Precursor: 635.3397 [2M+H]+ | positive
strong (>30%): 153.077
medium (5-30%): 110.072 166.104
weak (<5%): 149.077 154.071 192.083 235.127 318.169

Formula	C16H20FN5O
Smiles	CC(NC(=O)N1CCC(c2cccc(F)c2)C1)c1nncn1C
Instrument	Bruker timsTOF Pro 2
Collision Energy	60 eV
Ccs	236.8
